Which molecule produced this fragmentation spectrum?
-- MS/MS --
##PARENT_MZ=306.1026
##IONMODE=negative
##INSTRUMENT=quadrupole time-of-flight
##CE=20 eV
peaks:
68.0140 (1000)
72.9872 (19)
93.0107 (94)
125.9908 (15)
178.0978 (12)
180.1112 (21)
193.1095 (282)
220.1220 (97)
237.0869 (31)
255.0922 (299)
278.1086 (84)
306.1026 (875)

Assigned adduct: [M-H]-. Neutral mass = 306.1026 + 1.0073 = 307.1099 Da.
formula_candidates=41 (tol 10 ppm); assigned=C13H17N5O2S; error=-1.4 ppm; rdbe=8
Which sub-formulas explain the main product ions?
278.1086 C12H16N5OS-, loss of carbon monoxide (CO)
68.0140 C3H2NO-, loss of C10H14N4OS
Putative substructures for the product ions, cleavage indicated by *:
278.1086 *CC(CNc1nnc(-c2ccon2)s1)CN(*)CCC
68.0140 *c1ccon1
So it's CCCN1CC(CNc2nnc(-c3ccon3)s2)CC1=O, which fits C13H17N5O2S.
WARNING: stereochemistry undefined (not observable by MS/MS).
